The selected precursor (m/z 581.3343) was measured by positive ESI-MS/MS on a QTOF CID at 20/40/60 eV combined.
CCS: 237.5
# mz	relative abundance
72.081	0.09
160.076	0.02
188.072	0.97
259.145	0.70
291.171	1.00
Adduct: [2M+H]+
Formula: C16H22N2O3
Fragments: 291.171 C16H23N2O3+, 259.145 C15H19N2O2+, 188.072 C11H10NO2+, 72.081 C4H10N+
Name: N-[2-(methoxymethyl)phenyl]-5-oxo-1-(propan-2-yl)pyrrolidine-3-carboxamide
Smiles: COCc1ccccc1NC(=O)C1CC(=O)N(C(C)C)C1
